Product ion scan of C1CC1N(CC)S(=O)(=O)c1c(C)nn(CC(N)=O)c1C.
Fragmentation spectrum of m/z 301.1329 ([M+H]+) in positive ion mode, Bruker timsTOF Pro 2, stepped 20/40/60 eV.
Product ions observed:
- strong [>30%]: 216.044 [C7H10N3O3S+]; 301.133 [C12H21N4O3S+]
- medium [5-30%]: 109.077 [C6H9N2+]; 141.012 [C5H5N2OS+]; 142.045; 153.013 [C6H5N2OS+]; 153.091; 155.029 [C6H7N2OS+]; 159.024 [C5H7N2O2S+]; 170.039 [C6H8N3OS+]; 171.023 [C6H7N2O2S+]; 173.039 [C6H9N2O2S+]; 198.034 [C7H8N3O2S+]; 200.050 [C7H10N3O2S+]; 256.112 [C11H18N3O2S+]
- weak [<5%]: 79.055
CCS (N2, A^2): 167.4
